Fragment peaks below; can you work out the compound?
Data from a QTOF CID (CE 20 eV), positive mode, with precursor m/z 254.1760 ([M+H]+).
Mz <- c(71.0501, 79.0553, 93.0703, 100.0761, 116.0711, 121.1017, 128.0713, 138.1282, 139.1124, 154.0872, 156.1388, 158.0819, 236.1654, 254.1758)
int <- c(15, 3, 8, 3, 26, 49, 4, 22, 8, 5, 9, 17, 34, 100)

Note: [M+H]+ assumed; M = 254.1760 - 1.0073 = 253.1687 Da.
Searched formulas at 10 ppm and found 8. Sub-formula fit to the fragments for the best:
C14H23NO3 +3.7 ppm, 91%
C12H25F2NS +4.5 ppm, 9%
C12H20FN5 -6.1 ppm, 39%
C8H24N5O2P +7.7 ppm, 40%
C7H20FN7O2 +9.8 ppm, 38%
The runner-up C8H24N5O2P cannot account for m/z 138.1282, which C14H23NO3 explains as C9H16N+.
Formula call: C14H23NO3 | +3.7 ppm | RDBE 4
Which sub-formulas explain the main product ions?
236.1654 C14H22NO2+, loss of water (H2O)
158.0819 C7H12NO3+, loss of C7H12
156.1388 C9H18NO+, loss of C5H6O2
138.1282 C9H16N+, loss of C5H8O3
121.1017 C9H13+, loss of C5H11NO3
116.0711 C5H10NO2+, loss of C9H14O
71.0501 C4H7O+, loss of C10H17NO2
Likely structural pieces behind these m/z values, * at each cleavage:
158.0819 *OC(*)CNC(=O)C1CCCO1
156.1388 *NCC1CC2CCCCC2O1
116.0711 *NC(=O)C1CCCO1
71.0501 *C1CCCO1
Conclusion: rac-N-{[(3aR,7aS)-octahydro-1-benzofuran-2-yl]methyl}oxolane-2-carboxamide, C14H23NO3, O=C(NCC1CC2CCCCC2O1)C1CCCO1.
